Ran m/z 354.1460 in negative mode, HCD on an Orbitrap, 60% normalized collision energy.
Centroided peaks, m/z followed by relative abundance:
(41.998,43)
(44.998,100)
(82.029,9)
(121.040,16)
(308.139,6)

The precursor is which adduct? [M+HCOO]-. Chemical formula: C18H19N3O2. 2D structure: O=C(NCC1CC(=O)N(Cc2ccccc2)C1)c1cccnc1.
